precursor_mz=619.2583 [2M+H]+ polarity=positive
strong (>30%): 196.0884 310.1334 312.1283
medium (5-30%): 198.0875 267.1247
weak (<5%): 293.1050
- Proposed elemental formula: C15H20ClN3O2
- PRECURSOR_FORMULA: C30H41Cl2N6O4+
- Double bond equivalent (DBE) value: 7
- Putative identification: [(2S)-1-[2-(3-chlorophenyl)piperidin-1-yl]-1-oxopropan-2-yl]urea
- SMILES: CC(NC(N)=O)C(=O)N1CCCCC1c1cccc(Cl)c1
- Instrument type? Bruker timsTOF Pro 2
- Energy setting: 20 eV
- CCS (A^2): 230.9
